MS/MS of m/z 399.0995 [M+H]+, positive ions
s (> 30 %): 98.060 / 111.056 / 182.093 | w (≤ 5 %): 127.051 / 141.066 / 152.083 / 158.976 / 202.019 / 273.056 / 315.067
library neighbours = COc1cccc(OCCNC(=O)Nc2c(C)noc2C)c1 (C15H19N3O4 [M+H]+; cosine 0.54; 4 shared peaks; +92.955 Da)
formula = C17H20Cl2N4O3
smiles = Cc1nnc(C2CN(CC(=O)N(C)Cc3cc(Cl)cc(Cl)c3)CCO2)o1
instrument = Bruker timsTOF Pro 2
collision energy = 40 eV
ccs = 194.9
